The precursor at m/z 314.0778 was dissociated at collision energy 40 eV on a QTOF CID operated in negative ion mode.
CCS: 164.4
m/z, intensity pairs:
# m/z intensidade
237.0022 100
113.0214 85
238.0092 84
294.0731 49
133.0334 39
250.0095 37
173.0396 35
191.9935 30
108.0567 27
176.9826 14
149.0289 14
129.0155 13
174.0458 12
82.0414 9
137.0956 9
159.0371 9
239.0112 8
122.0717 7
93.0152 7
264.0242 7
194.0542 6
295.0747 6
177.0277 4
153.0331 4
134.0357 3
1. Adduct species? [M-H]-
2. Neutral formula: C13H15F2N3O2S
3. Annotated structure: CCC(C)n1nccc1NS(=O)(=O)c1cccc(F)c1F
4. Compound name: N-[1-(butan-2-yl)-1H-pyrazol-5-yl]-2,3-difluorobenzene-1-sulfonamide
